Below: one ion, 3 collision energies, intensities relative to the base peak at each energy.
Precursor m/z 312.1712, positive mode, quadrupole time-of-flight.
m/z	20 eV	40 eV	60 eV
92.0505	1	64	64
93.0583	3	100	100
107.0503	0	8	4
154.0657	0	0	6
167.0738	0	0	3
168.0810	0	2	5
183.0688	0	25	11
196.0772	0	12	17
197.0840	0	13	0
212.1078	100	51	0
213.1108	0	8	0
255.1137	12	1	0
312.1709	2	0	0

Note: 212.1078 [C14H14NO+] is the top peak at low CE, replaced by 93.0583 [C6H7N+] once the energy is high.
ADDUCT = [M+H]+
FRAGMENTS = 255.1137 C15H15N2O2+; 212.1078 C14H14NO+; 197.0840 C13H11NO+; 196.0772 C13H10NO+; 183.0688 C12H9NO+; 93.0583 C6H7N+; 92.0505 C6H6N+
FORMULA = C18H21N3O2
NAME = 3-(prop-2-en-1-yl)-1-(1-{3-[(pyridin-2-yl)methoxy]phenyl}ethyl)urea
SMILES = C=CCNC(=O)NC(C)c1cccc(OCc2ccccn2)c1
